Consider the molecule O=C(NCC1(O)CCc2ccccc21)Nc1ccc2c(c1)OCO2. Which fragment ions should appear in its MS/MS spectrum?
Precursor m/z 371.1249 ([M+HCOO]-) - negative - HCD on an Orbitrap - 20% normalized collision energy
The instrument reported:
41.998 44 CNO-
44.998 109 CHO2-
188.072 999 C11H10NO2-
325.120 335 C18H17N2O4-
